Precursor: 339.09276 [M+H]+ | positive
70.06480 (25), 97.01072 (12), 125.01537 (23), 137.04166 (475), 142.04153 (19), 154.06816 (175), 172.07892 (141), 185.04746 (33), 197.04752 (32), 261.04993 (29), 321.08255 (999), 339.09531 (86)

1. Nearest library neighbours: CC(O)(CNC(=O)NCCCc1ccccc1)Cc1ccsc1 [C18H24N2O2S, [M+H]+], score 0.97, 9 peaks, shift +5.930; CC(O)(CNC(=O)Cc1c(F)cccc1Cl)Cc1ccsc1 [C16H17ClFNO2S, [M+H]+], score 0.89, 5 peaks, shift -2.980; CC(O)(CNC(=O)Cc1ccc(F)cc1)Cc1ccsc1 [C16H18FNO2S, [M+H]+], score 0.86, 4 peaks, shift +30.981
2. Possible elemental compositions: C16H19ClN2O2S (-0.3 ppm), C11H22ClF3N2S2 (-3.0 ppm), C9H16ClFN8OS (+4.3 ppm); 51 CHNOPSFCl formulas within 5 ppm
3. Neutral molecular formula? C16H19ClN2O2S
4. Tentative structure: O=C(NCc1ccc(Cl)cc1)NCC(C)(O)Cc1ccsc1
5. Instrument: Orbitrap ID-X
6. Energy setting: NCE 15%
